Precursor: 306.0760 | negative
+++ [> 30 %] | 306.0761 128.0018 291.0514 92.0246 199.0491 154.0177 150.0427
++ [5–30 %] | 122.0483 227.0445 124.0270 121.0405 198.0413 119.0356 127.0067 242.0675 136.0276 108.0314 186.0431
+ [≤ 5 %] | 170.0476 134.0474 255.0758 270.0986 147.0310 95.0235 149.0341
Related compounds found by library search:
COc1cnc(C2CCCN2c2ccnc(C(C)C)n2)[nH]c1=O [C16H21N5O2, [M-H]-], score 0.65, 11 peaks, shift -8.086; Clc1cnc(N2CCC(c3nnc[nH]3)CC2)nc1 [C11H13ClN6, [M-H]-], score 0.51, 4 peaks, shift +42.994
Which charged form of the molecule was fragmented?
[M-H]-
Determine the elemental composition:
C13H14ClN5O2
For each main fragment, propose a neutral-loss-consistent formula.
291.0514 C12H10ClN5O2-, 128.0018 C4H3ClN3-, 92.0246 C4H2N3-
Determine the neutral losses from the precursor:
CH3 (a methyl radical) to 291.0514
Which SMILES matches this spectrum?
c1ncnc(N2CCCC2c2ncc(OC)c(=O)[nH]2)c1Cl
Identified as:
2-[1-(5-chloropyrimidin-4-yl)pyrrolidin-2-yl]-5-methoxy-3,4-dihydropyrimidin-4-one
Which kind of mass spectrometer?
Bruker timsTOF Pro 2
Energy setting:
20/40/60 eV combined
Collision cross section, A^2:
181.1
